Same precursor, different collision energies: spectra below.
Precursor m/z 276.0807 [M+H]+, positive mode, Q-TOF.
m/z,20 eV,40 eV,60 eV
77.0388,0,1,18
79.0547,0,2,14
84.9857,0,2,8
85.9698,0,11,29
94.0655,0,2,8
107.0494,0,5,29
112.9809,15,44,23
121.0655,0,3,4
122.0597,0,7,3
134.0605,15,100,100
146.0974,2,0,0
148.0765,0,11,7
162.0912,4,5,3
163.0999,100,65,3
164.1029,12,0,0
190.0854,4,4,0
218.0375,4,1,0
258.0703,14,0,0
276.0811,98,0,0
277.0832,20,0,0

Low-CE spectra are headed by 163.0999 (C10H13NO+); high-CE spectra are headed by 134.0605 (C8H8NO+).
1. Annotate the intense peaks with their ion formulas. 258.0703 C13H12N3OS+, 163.0999 C10H13NO+, 148.0765 C9H10NO+, 134.0605 C8H8NO+, 112.9809 C3HN2OS+, 107.0494 C7H7O+, 79.0547 C6H7+, 77.0388 C6H5+
2. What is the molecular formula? C13H13N3O2S
3. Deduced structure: c12cc(C)ccc1N(C(=O)c1cnsn1)CC(C)O2
